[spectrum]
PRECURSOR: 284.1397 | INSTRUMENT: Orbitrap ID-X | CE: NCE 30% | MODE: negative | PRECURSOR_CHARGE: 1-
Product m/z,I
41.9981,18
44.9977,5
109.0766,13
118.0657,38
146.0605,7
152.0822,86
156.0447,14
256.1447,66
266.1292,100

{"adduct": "[M-H]-", "neutral_mass": "285.1477", "candidate_formulas": "C11H19F4N3O (+1.9 ppm), C16H19N3O2 (-2.6 ppm), C7H21FN7O2P (-3.0 ppm), C9H24FN5S2 (+4.4 ppm); 9 CHNOPSFCl formulas within 5 ppm", "formula": "C16H19N3O2", "neutral_losses": "H2O (water) to 266.1292, CO (carbon monoxide) to 256.1447", "diagnostic_ions": "41.9981 = cyanate", "smiles": "CCc1nn(C)cc1C(=O)NC1c2ccccc2CC1O"}
